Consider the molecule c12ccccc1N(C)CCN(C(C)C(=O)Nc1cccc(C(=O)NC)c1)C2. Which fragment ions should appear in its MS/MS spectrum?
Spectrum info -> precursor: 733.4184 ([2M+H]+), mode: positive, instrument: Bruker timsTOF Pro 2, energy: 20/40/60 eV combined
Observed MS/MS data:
-----
- 134.097		10 C9H12N+
- 146.097		22 C10H12N+
- 151.087		3 C8H11N2O+
- 162.116		14 C10H14N2+
- 189.139		19 C12H17N2+
- 365.197		8 C21H25N4O2+
- 367.214		100 C21H27N4O2+
-----
Collision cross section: 270.3
